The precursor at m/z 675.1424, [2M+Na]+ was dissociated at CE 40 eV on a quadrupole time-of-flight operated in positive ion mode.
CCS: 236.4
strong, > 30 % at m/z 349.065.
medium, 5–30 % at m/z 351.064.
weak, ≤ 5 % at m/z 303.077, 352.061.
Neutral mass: 326.0759
Chemical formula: C14H18N2O3S2
Which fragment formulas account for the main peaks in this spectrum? 349.065 C14H18N2NaO3S2+
